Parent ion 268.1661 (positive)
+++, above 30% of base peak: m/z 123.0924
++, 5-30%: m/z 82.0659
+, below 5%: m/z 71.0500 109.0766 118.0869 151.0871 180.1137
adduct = [M+H]+
neutral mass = 267.1583
formula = C13H21N3O3
fragments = 180.1137 C9H14N3O+, 123.0924 C7H11N2+, 82.0659 C5H8N+
smiles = COCC1(O)CN(C(=O)Cc2c(C)nn(C)c2C)C1
name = 1-[3-hydroxy-3-(methoxymethyl)azetidin-1-yl]-2-(1,3,5-trimethyl-1H-pyrazol-4-yl)ethan-1-one
instrument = Bruker timsTOF Pro 2
collision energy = 40 eV
ccs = 169.7
